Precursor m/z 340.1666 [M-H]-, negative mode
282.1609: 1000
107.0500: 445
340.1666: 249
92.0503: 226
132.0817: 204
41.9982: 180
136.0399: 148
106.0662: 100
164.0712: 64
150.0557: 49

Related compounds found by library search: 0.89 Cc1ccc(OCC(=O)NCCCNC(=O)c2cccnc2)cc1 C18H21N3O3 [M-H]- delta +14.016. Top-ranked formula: C19H23N3O3. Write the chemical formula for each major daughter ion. 282.1609 C17H20N3O-, 107.0500 C7H7O-, 92.0503 C6H6N-. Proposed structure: Cc1cccc(OCC(=O)NCCCNC(=O)c2ccc(C)nc2)c1. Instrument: Orbitrap ID-X. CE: merged NCE 20/30/60.
